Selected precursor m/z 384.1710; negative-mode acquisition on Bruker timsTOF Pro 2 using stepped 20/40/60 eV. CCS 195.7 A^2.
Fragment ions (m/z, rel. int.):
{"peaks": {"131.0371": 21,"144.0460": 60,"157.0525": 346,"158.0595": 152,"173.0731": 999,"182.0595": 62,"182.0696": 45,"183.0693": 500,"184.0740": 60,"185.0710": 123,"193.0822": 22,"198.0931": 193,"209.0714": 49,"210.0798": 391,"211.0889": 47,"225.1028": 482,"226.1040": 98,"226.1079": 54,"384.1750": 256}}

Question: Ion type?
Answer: [M-H]-
Question: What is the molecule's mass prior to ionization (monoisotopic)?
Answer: 385.1790
Question: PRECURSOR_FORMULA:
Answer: C24H22N3O2-
Question: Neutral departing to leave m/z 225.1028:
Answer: C10H9NO
Question: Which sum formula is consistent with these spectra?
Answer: C24H23N3O2
Question: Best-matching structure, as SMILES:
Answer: COc1ccc2[nH]cc(C3=CCN(Cc4cc5ccccc5[nH]c4=O)CC3)c2c1
